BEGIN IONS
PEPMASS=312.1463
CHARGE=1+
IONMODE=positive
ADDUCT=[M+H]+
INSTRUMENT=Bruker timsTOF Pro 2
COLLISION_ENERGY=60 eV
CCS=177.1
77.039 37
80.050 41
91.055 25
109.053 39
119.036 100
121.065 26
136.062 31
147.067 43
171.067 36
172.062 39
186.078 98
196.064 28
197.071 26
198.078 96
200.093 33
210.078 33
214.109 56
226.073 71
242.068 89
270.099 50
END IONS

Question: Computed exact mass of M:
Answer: 311.1382
Question: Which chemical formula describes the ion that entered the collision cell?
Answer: C16H18N5O2+
Question: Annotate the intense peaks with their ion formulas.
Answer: 270.099 C13H12N5O2+, 242.068 C11H8N5O2+, 226.073 C11H8N5O+, 198.078 C10H8N5+, 119.036 C5H3N4+
Question: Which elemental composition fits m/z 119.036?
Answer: C5H3N4+
Question: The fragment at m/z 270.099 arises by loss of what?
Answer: C3H6
Question: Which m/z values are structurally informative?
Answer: 136.062 = protonated adenine; 77.039 = phenyl
Question: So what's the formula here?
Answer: C16H17N5O2
Question: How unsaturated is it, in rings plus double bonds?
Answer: 11
Question: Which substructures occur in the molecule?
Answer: aniline nitrogen, benzene ring, imidazole, pyrimidine
Question: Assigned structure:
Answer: CCn1cnc2c(Nc3ccc4c(c3)OCCCO4)ncnc21
